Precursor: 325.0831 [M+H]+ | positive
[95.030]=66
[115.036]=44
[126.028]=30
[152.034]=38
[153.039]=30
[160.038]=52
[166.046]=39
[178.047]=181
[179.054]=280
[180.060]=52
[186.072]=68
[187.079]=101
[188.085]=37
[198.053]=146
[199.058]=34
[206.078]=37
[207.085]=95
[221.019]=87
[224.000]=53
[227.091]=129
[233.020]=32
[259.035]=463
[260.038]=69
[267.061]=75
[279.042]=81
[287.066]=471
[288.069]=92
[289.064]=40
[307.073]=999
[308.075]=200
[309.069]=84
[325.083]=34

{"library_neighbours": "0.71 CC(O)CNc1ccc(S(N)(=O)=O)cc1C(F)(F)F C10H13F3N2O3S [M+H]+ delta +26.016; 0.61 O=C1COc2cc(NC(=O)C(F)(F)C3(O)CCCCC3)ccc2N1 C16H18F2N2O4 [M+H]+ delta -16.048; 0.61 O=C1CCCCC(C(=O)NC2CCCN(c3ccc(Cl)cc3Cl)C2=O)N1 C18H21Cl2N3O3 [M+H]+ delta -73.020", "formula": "C12H15F3N2O3S", "name": "4-{[(1-hydroxycyclobutyl)methyl]amino}-3-(trifluoromethyl)benzene-1-sulfonamide", "smiles": "NS(=O)(=O)c1ccc(NCC2(O)CCC2)c(C(F)(F)F)c1", "instrument": "Bruker timsTOF Pro 2", "collision_energy": "stepped 20/40/60 eV", "ccs": "171.0"}
